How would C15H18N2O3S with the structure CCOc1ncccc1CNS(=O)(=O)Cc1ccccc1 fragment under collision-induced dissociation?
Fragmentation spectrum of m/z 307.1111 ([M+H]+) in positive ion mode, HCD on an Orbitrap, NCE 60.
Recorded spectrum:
65.0382 3
80.0491 18
91.0538 100
96.0440 3
108.0440 57
123.0549 4
136.0754 3
